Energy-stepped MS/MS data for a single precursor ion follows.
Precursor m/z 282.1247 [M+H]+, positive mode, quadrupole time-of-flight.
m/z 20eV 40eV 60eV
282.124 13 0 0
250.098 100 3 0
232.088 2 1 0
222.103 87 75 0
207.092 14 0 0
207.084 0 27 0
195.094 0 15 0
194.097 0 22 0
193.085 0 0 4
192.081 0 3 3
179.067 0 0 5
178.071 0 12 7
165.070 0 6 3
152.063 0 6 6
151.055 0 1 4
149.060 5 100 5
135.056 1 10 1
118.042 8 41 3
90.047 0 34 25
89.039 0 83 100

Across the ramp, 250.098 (C15H12N3O+) is the base peak at the low end and 89.039 (C7H5+) at the high end.
- What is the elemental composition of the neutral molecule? C16H15N3O2
- SMILES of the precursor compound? COCc1ccc(C(=O)Nc2cccc3cn[nH]c23)cc1
